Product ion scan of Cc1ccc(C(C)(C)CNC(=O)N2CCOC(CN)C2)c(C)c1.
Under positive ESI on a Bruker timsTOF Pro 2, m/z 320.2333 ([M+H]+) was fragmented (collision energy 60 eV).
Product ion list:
{"ms2": [[70.066,8],[74.061,25],[77.040,6],[79.055,7],[82.030,4],[88.041,5],[88.076,16],[91.055,26],[93.071,3],[98.061,8],[100.076,28],[103.055,6],[104.063,5],[105.070,14],[117.071,9],[117.103,7],[119.086,100],[133.065,4],[133.102,5],[143.082,4]]}
